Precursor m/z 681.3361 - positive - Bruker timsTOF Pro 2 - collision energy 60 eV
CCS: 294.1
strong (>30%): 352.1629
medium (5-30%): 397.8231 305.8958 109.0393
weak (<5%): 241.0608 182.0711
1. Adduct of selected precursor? [2M+Na]+
2. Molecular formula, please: C18H23N3O3
3. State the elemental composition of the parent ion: C36H46N6NaO6+
4. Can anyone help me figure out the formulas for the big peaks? 352.1629 C18H23N3NaO3+; 109.0393 C5H5N2O+
5. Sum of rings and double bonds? 9
6. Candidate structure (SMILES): Cc1c(C(=O)NCC(C(=O)O)c2ccccc2)cnn1C(C)(C)C
